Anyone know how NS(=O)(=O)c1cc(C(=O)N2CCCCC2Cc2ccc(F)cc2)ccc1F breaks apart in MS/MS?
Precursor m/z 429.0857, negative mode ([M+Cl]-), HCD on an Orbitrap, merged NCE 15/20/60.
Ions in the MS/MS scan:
strong (>30%): 77.965 393.109
medium (5-30%): 61.970 79.981 90.034 174.002 263.049 373.102
weak (<5%): 41.998 110.041 111.025 153.996 199.087 209.002 216.089 429.085
